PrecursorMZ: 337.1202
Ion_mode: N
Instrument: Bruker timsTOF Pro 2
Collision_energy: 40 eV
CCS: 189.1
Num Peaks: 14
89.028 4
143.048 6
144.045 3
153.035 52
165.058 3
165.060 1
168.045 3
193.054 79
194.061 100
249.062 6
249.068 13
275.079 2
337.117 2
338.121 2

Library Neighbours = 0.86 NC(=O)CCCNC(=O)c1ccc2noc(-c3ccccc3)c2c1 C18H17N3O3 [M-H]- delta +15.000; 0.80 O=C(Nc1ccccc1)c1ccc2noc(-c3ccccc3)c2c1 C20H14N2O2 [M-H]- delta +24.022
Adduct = [M-H]-
Candidate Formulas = C19H18N2O4 (+2.4 ppm), C17H23FN2S2 (-3.5 ppm), C13H20F2N2O6 (-4.3 ppm), C19H18F4O (-5.6 ppm), C19H19ClN4 (-6.9 ppm); 70 CHNOPSFCl formulas within 10 ppm
Formula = C19H18N2O4
Fragments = 249.068 C15H9N2O2-, 194.061 C13H8NO-, 193.054 C13H7NO-, 89.028 C6H3N-
Rdbe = 12
Smiles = O=C(NCC1COCCO1)c1ccc2noc(-c3ccccc3)c2c1
